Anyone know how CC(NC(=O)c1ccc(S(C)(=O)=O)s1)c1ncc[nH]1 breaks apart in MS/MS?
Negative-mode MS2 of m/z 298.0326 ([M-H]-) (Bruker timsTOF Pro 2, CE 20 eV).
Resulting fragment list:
203.9797:100[C6H6NO3S2-] 160.9741:37[C5H5O2S2-] 298.0321:16[C11H12N3O3S2-] 218.0389:13[C10H8N3OS-] 93.0461:5[C5H5N2-]
